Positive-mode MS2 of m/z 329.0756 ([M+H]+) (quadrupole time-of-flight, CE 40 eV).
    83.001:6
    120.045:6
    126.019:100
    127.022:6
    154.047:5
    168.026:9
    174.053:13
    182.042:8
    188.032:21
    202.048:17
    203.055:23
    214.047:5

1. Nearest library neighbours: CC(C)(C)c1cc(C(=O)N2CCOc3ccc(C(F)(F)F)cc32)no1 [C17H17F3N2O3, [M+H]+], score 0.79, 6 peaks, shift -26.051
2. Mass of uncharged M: 328.0671
3. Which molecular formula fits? C14H11F3N2O4
4. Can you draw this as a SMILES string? COc1cc(C(=O)N2CCOc3c2cccc3C(F)(F)F)on1
